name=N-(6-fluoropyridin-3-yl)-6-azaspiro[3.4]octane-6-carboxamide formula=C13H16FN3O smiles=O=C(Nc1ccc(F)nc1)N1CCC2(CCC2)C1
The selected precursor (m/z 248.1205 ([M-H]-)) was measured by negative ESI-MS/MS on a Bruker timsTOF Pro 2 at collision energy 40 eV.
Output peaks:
1) 111.035; 7
2) 137.016; 100
3) 220.089; 3
4) 248.120; 5
CCS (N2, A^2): 170.0
